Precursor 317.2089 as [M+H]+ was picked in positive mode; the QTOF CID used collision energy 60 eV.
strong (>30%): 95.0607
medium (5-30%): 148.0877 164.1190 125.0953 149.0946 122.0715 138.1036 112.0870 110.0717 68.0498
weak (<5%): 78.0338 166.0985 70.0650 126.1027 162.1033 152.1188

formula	C16H24N6O
rdbe	8
groups	amide; pyrazole
smiles	CC(C)c1nnc2n1CC(NC(=O)CCc1cnn(C)c1)CC2
